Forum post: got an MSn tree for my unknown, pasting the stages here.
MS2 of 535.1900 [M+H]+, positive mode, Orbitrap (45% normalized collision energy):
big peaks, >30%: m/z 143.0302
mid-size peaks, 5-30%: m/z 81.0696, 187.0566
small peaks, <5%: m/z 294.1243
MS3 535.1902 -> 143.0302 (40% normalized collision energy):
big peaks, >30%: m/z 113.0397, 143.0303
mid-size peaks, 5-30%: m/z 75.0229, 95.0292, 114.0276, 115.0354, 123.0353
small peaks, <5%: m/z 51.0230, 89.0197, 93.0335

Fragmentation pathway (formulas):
C27H25F2N6O4+ -(C20H20N6O3)-> C7H5F2O+
- What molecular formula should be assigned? C27H24F2N6O4
- Which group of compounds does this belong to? Organoheterocyclic compounds > Benzopyrazoles > Indazoles
- Molecular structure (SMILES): COc1cnccc1Nc1nc(-c2nn(Cc3c(F)cc(OCCO)cc3F)c3ccccc23)ncc1OC
